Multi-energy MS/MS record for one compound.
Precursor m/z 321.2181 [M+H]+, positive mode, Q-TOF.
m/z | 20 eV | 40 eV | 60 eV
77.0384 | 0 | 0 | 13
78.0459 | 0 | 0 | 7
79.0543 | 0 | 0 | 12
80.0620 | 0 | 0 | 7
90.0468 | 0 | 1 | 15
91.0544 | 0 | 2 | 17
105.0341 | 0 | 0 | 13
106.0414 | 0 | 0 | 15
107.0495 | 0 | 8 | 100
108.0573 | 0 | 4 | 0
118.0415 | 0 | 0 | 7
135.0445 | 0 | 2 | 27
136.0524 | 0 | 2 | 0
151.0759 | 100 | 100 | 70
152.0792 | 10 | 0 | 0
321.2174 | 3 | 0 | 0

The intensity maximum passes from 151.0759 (C9H11O2+) at low energy to 107.0495 (C7H7O+) at high energy.
Q: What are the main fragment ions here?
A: 151.0759 C9H11O2+; 135.0445 C8H7O2+; 107.0495 C7H7O+; 106.0414 C7H6O+; 105.0341 C7H5O+; 91.0544 C7H7+; 90.0468 C7H6+; 79.0543 C6H7+
Q: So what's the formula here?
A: C18H28N2O3
Q: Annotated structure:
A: COc1ccc(CNCCC(=O)NC2CCCCC2)cc1OC
